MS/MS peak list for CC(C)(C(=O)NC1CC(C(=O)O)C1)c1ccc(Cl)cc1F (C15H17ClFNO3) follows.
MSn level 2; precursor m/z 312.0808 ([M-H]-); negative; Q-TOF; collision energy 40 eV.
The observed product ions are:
167.027: 0.079 C9H8ClO-
179.014: 0.327
194.038: 1.000 C10H9ClNO-
CCS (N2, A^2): 191.5
